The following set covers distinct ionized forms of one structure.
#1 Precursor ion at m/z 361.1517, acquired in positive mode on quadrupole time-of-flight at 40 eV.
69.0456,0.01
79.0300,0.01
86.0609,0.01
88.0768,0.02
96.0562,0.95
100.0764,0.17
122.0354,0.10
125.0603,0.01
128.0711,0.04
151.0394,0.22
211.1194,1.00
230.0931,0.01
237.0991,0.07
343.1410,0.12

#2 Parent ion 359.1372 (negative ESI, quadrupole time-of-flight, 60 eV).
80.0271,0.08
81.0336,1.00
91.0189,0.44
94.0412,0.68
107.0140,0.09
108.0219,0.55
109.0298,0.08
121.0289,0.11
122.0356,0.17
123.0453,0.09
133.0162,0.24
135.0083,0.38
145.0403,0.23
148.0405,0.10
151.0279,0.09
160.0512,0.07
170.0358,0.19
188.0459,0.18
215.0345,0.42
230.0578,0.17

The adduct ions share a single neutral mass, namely 360.1444 from 361.1517 as [M+H]+, 360.1445 from 359.1372 as [M-H]-.
FORMULA: C17H20N4O5
FRAGMENTS: from the [M-H]- precursor, 135.0083 C7H3O3-, 108.0219 C4H2N3O-, 94.0412 C4H4N3-, 91.0189 C6H3O-, 81.0336 C5H5O-
SMILES: COc1ccc(C(=O)Nc2ccn(CC(=O)N3CCOCC3)n2)c(O)c1
